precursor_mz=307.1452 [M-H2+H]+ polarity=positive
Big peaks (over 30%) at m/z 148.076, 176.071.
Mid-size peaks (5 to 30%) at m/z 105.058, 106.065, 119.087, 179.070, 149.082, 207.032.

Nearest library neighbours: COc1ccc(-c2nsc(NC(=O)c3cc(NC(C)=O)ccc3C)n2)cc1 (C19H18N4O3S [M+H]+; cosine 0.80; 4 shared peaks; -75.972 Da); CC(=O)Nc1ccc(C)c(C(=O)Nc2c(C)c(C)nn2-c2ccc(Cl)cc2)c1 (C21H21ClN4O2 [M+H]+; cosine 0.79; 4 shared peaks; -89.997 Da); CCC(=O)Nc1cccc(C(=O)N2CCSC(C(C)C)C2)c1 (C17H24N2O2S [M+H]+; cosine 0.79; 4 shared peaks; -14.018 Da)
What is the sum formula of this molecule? C19H20N2O2
Formula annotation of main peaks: 176.071 C10H10NO2+, 148.076 C9H10NO+, 119.087 C9H11+, 106.065 C7H8N+, 105.058 C7H7N+
SMILES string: CC(=O)Nc1cc(C(=O)N2CCc3ccccc3C2)ccc1C
What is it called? N-[2-methyl-5-(1,2,3,4-tetrahydroisoquinoline-2-carbonyl)phenyl]acetamide
Instrument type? Bruker timsTOF Pro 2
Which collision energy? 40 eV
CCS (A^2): 170.1
